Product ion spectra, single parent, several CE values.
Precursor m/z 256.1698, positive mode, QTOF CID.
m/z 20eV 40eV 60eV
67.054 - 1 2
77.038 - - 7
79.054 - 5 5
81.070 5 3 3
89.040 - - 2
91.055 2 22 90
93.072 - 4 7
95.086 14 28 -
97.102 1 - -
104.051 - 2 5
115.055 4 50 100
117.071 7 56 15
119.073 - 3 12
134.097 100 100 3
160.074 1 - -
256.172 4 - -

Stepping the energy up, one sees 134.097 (C9H12N+) lose its lead to 115.055 (C9H7+).
Adduct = [M+H-H2O]+
Fragments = 134.097 C9H12N+, 119.073 C8H9N+, 117.071 C9H9+, 115.055 C9H7+, 95.086 C7H11+, 91.055 C7H7+
Formula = C17H23NO2
Smiles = O=C(CC1(O)CCCCC1)NC1(c2ccccc2)CC1
